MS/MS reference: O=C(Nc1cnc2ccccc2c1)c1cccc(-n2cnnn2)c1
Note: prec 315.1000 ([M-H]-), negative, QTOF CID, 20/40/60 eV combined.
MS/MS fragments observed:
strong (>30%): 117.045 287.094
medium (5-30%): 116.037 116.050 143.061 [C9H7N2-] 244.088 260.083 315.100 [C17H11N6O-]
weak (<5%): 90.035 [C6H4N-] 169.041 [C10H5N2O-] 259.098 285.079
